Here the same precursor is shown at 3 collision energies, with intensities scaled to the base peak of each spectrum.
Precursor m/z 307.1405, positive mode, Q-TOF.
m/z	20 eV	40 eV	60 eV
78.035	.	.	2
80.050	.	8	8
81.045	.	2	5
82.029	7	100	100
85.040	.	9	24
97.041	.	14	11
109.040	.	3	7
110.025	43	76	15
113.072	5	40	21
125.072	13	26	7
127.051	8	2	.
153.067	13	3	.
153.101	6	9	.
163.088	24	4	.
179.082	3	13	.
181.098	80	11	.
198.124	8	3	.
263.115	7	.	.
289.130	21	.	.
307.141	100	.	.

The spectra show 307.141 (C14H19N4O4+) as the strongest signal at low energy, with 82.029 (C4H4NO+) taking its place at high energy.
{"adduct": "[M+H]+", "fragments": "289.130 C14H17N4O3+, 181.098 C9H13N2O2+, 179.082 C9H11N2O2+, 163.088 C9H11N2O+, 153.067 C7H9N2O2+, 125.072 C6H9N2O+, 113.072 C5H9N2O+, 110.025 C5H4NO2+", "formula": "C14H18N4O4", "smiles": "CCn1cc(OC2COCC2NC(=O)c2conc2C)cn1"}
